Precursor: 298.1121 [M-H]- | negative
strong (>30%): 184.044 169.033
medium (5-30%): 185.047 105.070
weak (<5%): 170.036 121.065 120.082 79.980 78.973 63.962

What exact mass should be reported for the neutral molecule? 299.1191
What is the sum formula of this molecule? C14H21NO4S
Which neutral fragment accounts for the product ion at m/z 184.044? C6H10O2
Output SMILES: CCc1ccccc1S(=O)(=O)NC(CC(C)C)C(=O)O
Instrument: Bruker timsTOF Pro 2
Energy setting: 40 eV
Collision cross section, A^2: 178.0
